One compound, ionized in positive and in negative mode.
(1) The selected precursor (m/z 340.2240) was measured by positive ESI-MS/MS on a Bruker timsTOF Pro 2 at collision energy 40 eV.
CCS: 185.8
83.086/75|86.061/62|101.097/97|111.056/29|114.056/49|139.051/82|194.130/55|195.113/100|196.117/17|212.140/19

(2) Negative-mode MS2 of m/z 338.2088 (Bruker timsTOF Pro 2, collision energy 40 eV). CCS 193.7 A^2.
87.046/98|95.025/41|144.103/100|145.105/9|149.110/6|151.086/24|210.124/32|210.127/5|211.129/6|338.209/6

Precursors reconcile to 339.2167 from 340.2240 as [M+H]+; 339.2161 from 338.2088 as [M-H]-.
formula: C17H29N3O4
fragments: from the [M-H]- precursor, 210.124 C10H16N3O2-; 151.086 C8H11N2O-; 144.103 C7H14NO2-; 95.025 C4H3N2O-; 87.046 C4H7O2-
smiles: CC(C)(C(=O)O)C(C)(C)NC(=O)CCCc1nc(C(C)(C)C)no1
